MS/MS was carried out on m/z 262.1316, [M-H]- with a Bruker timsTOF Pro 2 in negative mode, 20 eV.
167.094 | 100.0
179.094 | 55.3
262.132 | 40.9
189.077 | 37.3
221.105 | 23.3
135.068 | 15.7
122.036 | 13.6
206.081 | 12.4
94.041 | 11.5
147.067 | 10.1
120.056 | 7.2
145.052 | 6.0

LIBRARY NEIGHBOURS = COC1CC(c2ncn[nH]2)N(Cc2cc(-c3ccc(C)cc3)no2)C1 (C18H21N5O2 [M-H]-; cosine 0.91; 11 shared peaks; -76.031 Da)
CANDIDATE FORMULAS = C9H18FN5O3 (-1.9 ppm), C12H17N5O2 (+2.5 ppm), C7H18ClN9 (+5.7 ppm); 8 CHNOPSFCl formulas within 10 ppm
FORMULA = C12H17N5O2
RDBE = 7
SMILES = C1C(OC)CN(Cc2cc(C)no2)C1c1ncn[nH]1
NAME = 5-[(2S,4R)-4-methoxy-1-[(3-methyl-1,2-oxazol-5-yl)methyl]pyrrolidin-2-yl]-1H-1,2,4-triazole
